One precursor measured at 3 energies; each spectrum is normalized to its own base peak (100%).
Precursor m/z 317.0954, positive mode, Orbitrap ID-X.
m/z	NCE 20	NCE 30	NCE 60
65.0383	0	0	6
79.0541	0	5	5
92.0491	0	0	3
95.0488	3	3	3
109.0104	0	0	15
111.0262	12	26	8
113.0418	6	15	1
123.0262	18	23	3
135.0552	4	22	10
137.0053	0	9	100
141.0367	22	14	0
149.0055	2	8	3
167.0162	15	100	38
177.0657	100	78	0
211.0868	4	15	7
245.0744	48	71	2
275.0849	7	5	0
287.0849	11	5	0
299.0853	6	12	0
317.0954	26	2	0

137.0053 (C7H5OS+) becomes the base peak at high energy, while 177.0657 (C9H9N2O2+) holds that role at low energy.
{"adduct": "[M+H]+", "formula": "C16H16N2O3S", "smiles": "CC(=O)Nc1cccc(NC(=O)c2cc3c(s2)CCOC3)c1"}
